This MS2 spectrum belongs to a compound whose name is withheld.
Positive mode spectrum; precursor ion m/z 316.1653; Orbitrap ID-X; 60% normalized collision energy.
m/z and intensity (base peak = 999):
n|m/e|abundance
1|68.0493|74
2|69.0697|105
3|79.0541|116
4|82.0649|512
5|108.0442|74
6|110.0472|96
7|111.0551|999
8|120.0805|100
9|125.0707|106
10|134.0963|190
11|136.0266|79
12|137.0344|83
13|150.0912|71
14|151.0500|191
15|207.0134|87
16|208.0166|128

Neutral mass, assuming [M+H]+: 316.1653 - 1.0073 = 315.1580 Da.
We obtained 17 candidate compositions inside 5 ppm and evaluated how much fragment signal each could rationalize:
C17H21N3O3 -0.9 ppm, 93%
C11H22N7O2P +2.4 ppm, 93%
C10H18FN9O2 +4.0 ppm, 93%
Tie-break: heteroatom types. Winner C17H21N3O3 (-0.9 ppm, RDBE 9); runner-up C11H22N7O2P needs more element kinds.
Taking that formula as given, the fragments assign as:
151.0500 C7H7N2O2+, loss of C10H15NO
134.0963 C9H12N+, loss of C8H10N2O3
125.0707 C6H9N2O+, loss of C11H13NO2
120.0805 C8H10N+, loss of C9H12N2O3
111.0551 C5H7N2O+, loss of C12H15NO2
110.0472 C5H6N2O+, loss of C12H16NO2
82.0649 C5H8N+, loss of C12H14N2O3
79.0541 C6H7+, loss of C11H15N3O3
69.0697 C5H9+, loss of C12H13N3O3
Putative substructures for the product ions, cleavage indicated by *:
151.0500 *C(=O)Nc1cccnc1OC
125.0707 *Nc1cccnc1OC
111.0551 *Nc1cccnc1O*
110.0472 *Nc1cccnc1O*
Thus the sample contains EiM08-38832 (C17H21N3O3), drawn as COc1ncccc1NC(=O)CC1(n2cccc2)CCOCC1.
